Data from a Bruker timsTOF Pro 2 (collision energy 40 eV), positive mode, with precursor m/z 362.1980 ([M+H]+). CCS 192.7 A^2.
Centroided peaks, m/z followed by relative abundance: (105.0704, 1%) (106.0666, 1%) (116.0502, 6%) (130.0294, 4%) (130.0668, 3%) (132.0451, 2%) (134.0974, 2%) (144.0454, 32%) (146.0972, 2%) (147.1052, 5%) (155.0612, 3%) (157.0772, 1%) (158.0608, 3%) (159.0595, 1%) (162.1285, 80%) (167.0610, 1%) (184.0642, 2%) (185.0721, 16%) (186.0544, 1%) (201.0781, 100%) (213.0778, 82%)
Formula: C21H23N5O
Smiles: CCc1ccc(NCc2nnc3n(C)c(=O)c4ccccc4n23)cc1CC
